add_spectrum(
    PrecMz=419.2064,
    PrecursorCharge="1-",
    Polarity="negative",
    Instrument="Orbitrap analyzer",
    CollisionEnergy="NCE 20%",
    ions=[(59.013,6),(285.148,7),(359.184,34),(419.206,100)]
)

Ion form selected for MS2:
[M-H]-
exact_mass_neutral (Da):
420.2148
Neutral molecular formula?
C23H32O7
Note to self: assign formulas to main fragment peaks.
359.184 C21H27O5-, 285.148 C18H21O3-, 59.013 C2H3O2-
Identify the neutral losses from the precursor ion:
C2H4O2 (acetic acid) to 359.184
Total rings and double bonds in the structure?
8
What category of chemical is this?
Prenol lipids / Diterpenoids
Annotated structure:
COC(=O)C1(C)CCC(O)C2(C)c3c(O)cc(C(C)C)cc3C(O)C(OC(C)=O)C12
